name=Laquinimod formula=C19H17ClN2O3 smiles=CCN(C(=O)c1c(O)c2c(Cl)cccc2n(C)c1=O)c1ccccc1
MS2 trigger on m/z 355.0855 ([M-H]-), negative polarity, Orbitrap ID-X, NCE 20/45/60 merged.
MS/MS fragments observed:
355.084 100; 120.081 83; 118.066 30; 92.050 25; 93.034 7; 208.016 3
